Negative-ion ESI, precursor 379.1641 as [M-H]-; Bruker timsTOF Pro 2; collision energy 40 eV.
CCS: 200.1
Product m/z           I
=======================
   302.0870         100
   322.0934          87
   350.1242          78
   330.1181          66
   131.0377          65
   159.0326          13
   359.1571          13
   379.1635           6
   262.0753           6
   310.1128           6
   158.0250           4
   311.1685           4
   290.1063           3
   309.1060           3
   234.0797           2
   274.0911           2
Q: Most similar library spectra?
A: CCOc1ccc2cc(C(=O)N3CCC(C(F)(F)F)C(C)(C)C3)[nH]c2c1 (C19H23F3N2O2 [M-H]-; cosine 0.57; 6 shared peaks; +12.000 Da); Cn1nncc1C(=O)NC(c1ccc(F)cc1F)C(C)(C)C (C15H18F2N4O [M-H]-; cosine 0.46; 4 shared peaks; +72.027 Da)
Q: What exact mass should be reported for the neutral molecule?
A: 380.1712
Q: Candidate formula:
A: C20H23F3N2O2
Q: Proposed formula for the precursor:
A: C20H22F3N2O2-
Q: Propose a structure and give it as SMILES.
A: C(F)(F)(F)C1CCN(C(=O)c2cc3ccc(OCC)cc3[nH]2)CC12CCC2
